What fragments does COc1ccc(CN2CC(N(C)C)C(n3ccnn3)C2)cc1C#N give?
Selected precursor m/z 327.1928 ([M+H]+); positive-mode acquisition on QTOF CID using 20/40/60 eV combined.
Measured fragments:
>30%: 146.061 [C9H8NO+]
5-30%: 91.055 [C7H7+] 113.108 [C6H13N2+] 119.050 [C8H7O+] 258.160 [C15H20N3O+] 284.164 [C16H20N4O+] 327.193 [C17H23N6O+]
<5%: 213.103 [C13H13N2O+]
Ion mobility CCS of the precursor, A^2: 184.3
